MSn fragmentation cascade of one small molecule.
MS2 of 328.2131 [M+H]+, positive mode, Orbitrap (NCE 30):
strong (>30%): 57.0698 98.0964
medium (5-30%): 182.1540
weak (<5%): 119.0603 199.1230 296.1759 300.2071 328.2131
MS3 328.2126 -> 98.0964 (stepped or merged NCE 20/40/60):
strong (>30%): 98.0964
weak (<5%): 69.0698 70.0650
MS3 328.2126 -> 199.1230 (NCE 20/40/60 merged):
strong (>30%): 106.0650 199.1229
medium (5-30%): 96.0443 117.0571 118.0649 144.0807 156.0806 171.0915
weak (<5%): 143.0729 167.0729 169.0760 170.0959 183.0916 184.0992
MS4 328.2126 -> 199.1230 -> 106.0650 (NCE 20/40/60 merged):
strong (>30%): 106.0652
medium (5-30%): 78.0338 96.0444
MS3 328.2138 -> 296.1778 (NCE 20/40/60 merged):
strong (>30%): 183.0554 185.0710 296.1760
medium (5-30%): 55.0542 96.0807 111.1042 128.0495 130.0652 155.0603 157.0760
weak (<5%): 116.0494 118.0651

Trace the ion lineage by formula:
C18H26N5O+ -(C12H14N4O)-> C6H12N+
C18H26N5O+ -(H4N2)-> C18H22N3O+
Formula: C18H25N5O
In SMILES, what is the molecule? CC(C)(C)C(=O)N1CCC(Cn2cc(-c3ccccn3)nn2)CC1
